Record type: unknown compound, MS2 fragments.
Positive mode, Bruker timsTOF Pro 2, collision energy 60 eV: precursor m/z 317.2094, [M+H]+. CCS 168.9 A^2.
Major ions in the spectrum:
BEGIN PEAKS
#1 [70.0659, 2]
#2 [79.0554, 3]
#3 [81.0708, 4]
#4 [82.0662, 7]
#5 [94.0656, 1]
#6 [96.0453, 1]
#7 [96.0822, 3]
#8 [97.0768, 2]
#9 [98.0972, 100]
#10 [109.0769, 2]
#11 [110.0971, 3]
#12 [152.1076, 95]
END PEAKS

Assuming [M+H]+, subtracting the adduct gives 317.2094 - 1.0073 = 316.2021 Da for the neutral.
Tolerance 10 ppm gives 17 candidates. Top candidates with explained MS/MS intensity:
C13H25FN6O2 -0.6 ppm, 100%
C14H29N4O2P -2.2 ppm, 100%
C15H29ClN4O -2.7 ppm, 100%
C16H24N6O +3.0 ppm, 100%
C15H28N2O5 +7.3 ppm, 100%
Coverage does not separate C16H24N6O from C15H28N2O5; the formula is C16H24N6O (+3.0 ppm, RDBE 8).
Interpretation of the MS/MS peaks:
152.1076 C9H14NO+, loss of C7H11N5
110.0971 C7H12N+, loss of C9H13N5O
98.0972 C6H12N+, loss of C10H13N5O
96.0822 C6H10N+, loss of C10H15N5O
82.0662 C5H8N+, loss of C11H17N5O
81.0708 C6H9+, loss of C10H16N6O
79.0554 C6H7+, loss of C10H18N6O
Q: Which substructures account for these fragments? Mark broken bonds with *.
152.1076 *CCC(=O)N1CCCCC1C*
98.0972 *CC1CCCCN1*
96.0822 *CC1CCCCN1*
82.0662 *C1CCCCN1*
Our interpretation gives 1-{2-[(3,5-dimethyl-1H-pyrazol-1-yl)methyl]piperidin-1-yl}-3-(1H-1,2,3-triazol-1-yl)propan-1-one (C16H24N6O): Cc1cc(C)n(CC2CCCCN2C(=O)CCn2ccnn2)n1
